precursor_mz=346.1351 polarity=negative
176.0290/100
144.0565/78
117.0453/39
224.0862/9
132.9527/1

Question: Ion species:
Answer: [M-H]-
Question: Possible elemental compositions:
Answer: C16H21N5O2S (+2.2 ppm), C8H17F4N9O2 (-5.1 ppm), C12H27ClFN3O3S (-6.3 ppm), C20H23ClFNO (-8.2 ppm); 64 CHNOPSFCl formulas within 10 ppm
Question: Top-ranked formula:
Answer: C16H21N5O2S
Question: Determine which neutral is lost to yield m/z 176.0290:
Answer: C8H14N2O2
Question: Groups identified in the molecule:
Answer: amide; imide; urea; thioether; benzene ring
Question: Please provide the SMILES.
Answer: CC(Sc1nncn1-c1ccccc1)C(=O)NC(=O)NC(C)(C)C
Question: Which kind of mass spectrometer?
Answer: Bruker timsTOF Pro 2
Question: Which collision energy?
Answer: 40 eV
Question: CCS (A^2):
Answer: 188.0
